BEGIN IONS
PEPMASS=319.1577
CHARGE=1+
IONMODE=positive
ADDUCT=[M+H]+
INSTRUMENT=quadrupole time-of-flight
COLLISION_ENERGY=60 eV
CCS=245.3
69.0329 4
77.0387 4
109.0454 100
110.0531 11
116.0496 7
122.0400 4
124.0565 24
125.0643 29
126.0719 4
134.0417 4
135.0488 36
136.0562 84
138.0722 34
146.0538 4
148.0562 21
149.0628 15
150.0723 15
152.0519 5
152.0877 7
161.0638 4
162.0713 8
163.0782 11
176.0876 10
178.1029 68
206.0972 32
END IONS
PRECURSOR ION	C16H20FN4O2+
DIAGNOSTIC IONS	109.0454 = fluorobenzyl
FORMULA	C16H19FN4O2
GROUPS	lactam; alcohol; benzene ring; aryl fluoride
SMILES	Cc1cc(F)ccc1N1CCCC(n2cc(CCO)nn2)C1=O
